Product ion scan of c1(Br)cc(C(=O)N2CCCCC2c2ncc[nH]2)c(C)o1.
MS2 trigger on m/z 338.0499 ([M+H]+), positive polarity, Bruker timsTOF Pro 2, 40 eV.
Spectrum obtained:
| m/z | rel. int. | ion |
|---|---|---|
| 84.0814 | 86 | C5H10N+ |
| 116.9337 | 30 | C3H2Br+ |
| 135.0921 | 99 | C8H11N2+ |
| 158.9443 | 29 | C5H4BrO+ |
| 186.9393 | 999 | C6H4BrO2+ |
Ion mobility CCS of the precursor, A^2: 171.4
